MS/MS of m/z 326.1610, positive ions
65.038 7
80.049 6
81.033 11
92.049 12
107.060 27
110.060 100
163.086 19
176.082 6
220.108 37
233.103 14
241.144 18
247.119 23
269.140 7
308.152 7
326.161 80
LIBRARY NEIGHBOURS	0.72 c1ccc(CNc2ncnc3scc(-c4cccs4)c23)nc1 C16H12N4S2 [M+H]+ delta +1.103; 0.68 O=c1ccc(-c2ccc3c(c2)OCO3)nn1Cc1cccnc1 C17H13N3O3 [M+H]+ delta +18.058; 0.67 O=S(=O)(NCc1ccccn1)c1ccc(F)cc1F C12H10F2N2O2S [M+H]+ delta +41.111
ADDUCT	[M+H]+
NEUTRAL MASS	325.1539
CANDIDATE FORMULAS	C13H24FNO7 (+0.1 ppm), C17H19N5O2 (-0.5 ppm), C14H28FNO2S2 (-2.5 ppm), C11H25Cl2N7 (-3.5 ppm), C16H23NO6 (+3.6 ppm); 15 CHNOPSFCl formulas within 5 ppm
FORMULA	C17H19N5O2
RDBE	11
SMILES	CCc1cnc2c(c1NCc1ccccn1)c(=O)n(C)c(=O)n2C
INSTRUMENT	Orbitrap ID-X
COLLISION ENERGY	NCE 45
